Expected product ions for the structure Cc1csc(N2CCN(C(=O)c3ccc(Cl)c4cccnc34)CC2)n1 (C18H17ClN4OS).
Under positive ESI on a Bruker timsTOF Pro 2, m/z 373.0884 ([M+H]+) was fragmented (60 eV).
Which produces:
190.0058 ... 577 / 162.0109 ... 999 / 154.0406 ... 29 / 127.0420 ... 186 / 126.0343 ... 162
CCS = 178.3
